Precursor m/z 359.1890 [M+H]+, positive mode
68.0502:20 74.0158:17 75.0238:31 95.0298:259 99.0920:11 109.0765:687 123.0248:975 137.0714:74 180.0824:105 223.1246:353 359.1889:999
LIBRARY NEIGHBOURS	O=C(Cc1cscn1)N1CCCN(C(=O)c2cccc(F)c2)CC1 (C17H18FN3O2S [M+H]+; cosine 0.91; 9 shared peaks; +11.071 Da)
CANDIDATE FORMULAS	C19H23FN4O2 (+3.4 ppm), C20H32Cl2O (-3.6 ppm), C14H24ClFN8 (+5.8 ppm); 58 CHNOPSFCl formulas within 10 ppm
FORMULA	C19H23FN4O2
SMILES	Cc1n[nH]c(C)c1CC(=O)N1CCCN(C(=O)c2ccc(F)cc2)CC1
INSTRUMENT	Bruker timsTOF Pro 2
COLLISION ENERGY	stepped 20/40/60 eV
CCS	185.3
